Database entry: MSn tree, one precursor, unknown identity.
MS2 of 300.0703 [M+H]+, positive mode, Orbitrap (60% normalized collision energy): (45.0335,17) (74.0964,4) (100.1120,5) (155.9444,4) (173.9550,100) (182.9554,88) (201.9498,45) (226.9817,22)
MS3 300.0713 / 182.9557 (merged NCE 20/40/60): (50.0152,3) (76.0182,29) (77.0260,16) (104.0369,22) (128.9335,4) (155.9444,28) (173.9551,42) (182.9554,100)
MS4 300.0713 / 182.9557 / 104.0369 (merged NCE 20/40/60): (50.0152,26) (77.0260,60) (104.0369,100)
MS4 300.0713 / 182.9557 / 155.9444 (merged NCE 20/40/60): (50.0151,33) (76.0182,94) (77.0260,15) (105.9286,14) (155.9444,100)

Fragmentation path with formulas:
C12H19BrN3O+, minus C6H15NO gives C6H4BrN2+, minus Br gives C6H4N2+
C12H19BrN3O+, minus C6H15NO gives C6H4BrN2+, minus CHN gives C5H3BrN+
FORMULA	C12H18BrN3O
SMILES	CCN(CC)CCNC(=O)c1ccc(Br)cn1
